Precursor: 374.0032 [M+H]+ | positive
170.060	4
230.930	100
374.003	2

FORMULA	C17H12INO
FRAGMENTS	230.930 C7H4IO+; 170.060 C11H8NO+
SMILES	O=C(c1ccc(I)cc1)c1c[nH]cc1-c1ccccc1
INSTRUMENT	Orbitrap ID-X
COLLISION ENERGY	NCE 30
